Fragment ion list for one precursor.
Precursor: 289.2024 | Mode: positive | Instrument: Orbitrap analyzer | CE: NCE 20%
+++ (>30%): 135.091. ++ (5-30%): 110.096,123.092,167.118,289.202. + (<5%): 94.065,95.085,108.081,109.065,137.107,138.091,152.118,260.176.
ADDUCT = [M+H]+
FRAGMENTS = 167.118 C9H15N2O+; 135.091 C8H11N2+; 123.092 C7H11N2+; 110.096 C7H12N+
FORMULA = C16H24N4O
RDBE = 7
SMILES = Cn1ncc(C2CC2)c1CNC(=O)C1NCC12CCCC2
